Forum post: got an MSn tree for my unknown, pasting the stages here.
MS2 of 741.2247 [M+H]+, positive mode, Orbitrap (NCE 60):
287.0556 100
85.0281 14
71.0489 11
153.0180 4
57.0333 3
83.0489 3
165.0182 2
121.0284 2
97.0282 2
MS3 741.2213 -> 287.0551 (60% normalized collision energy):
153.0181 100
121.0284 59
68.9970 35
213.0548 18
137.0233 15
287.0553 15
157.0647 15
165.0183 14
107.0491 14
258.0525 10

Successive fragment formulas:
C33H41O19+ -(C18H30O13)-> C15H11O6+
What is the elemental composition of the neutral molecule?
C33H40O19
Is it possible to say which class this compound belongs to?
Flavonoids / Flavonoid glycosides
Biosynthesis-based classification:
Shikimates and Phenylpropanoids / Flavonoids
Best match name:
Clitorin
Which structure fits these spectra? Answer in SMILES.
CC1OC(OCC2OC(Oc3c(-c4ccc(O)cc4)oc4cc(O)cc(O)c4c3=O)C(OC3OC(C)C(O)C(O)C3O)C(O)C2O)C(O)C(O)C1O
Where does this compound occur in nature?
Lysimachia nummularia, Lysimachia fortunei, Lysimachia christinae, among others
